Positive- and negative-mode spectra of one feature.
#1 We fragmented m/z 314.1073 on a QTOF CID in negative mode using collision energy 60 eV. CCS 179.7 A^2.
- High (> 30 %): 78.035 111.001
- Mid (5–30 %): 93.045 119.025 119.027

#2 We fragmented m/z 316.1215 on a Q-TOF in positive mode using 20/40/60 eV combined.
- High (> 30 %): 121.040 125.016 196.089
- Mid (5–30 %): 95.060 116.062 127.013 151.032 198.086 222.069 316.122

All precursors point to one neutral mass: 315.1146 from 314.1073 as [M-H]-; 315.1142 from 316.1215 as [M+H]+.
{"formula": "C17H18ClN3O", "fragments": "from the [M-H]- precursor, 119.025 C6H3N2O-; 111.001 C6H4Cl-; 93.045 C5H5N2-; 78.035 C5H4N-", "smiles": "O=C(Nc1ccncc1)N1CCCCC1c1ccc(Cl)cc1", "name": "2-(4-chlorophenyl)-N-(pyridin-4-yl)piperidine-1-carboxamide"}
